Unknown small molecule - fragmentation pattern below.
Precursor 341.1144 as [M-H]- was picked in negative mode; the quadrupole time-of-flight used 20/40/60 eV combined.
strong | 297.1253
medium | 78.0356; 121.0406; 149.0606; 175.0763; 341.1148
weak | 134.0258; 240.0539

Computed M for [M-H]-: 341.1144 + 1.0073 = 342.1217
Formula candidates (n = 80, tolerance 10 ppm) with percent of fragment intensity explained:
C18H18N2O5 +0.3 ppm, 100%
C16H20F2N2O2S +0.9 ppm, 100%
C11H18N8O3S -1.7 ppm, 99%
C11H15FN8O4 +4.8 ppm, 100%
Tied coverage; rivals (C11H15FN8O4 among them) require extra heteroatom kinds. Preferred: C18H18N2O5, +0.3 ppm, RDBE 11.
Reading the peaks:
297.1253 C17H17N2O3-, loss of carbon dioxide (CO2)
175.0763 C11H11O2-, loss of C7H6N2O3
149.0606 C9H9O2-, loss of C9H8N2O3
121.0406 C6H5N2O-, loss of C12H12O4
78.0356 C5H4N-, loss of C13H13NO5
The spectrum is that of 6-{[1-(2,3-dihydro-1,4-benzodioxin-6-yl)propyl]carbamoyl}pyridine-2-carboxylic acid, C18H18N2O5, SMILES CCC(NC(=O)c1cccc(C(=O)O)n1)c1ccc2c(c1)OCCO2.
Can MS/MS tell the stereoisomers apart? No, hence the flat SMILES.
